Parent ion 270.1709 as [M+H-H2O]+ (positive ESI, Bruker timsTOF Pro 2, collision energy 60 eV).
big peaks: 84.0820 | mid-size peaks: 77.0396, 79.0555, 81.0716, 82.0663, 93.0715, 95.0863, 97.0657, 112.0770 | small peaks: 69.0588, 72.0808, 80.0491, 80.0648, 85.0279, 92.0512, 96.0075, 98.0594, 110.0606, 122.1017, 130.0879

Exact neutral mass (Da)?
287.1746
What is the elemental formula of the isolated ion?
C15H20N5+
Major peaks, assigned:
84.0820 C5H10N+, 82.0663 C5H8N+
What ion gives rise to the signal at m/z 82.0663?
C5H8N+
The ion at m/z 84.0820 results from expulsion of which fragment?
C10H10N4
Diagnostic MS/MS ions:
84.0820 = tetrahydropyridinium (piperidine type)
What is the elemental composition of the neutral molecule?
C15H21N5O
DBE:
8
Substructures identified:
amide, piperidine, imidazole, pyrazole
SMILES:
CC(C)c1nccn1C1CCCN(C(=O)c2cc[nH]n2)C1
